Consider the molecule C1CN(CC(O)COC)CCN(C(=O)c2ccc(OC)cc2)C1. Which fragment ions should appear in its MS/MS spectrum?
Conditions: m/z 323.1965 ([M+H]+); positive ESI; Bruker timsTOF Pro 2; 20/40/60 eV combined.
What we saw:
mz,intensity,formula
323.197,73,C17H27N2O4+
192.103,11,C11H14NO2+
171.150,4,C9H19N2O+
135.045,100,C8H7O2+
107.050,11,C7H7O+
92.026,8,C6H4O+
77.040,14,C6H5+
